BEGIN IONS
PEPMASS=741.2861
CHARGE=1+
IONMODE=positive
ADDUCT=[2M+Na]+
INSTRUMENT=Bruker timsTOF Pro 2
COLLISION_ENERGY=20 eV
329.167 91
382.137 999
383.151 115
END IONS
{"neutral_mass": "359.1481", "formula": "C18H21N3O5"}
